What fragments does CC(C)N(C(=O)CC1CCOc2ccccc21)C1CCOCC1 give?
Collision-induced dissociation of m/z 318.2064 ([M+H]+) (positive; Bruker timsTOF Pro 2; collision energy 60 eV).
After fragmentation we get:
- 133.066/49 C9H9O+
- 131.050/7 C9H7O+
- 115.055/4 C9H7+
- 105.070/100 C8H9+
- 103.055/16 C8H7+
- 91.055/3 C7H7+
- 79.055/12 C6H7+
- 77.039/12 C6H5+
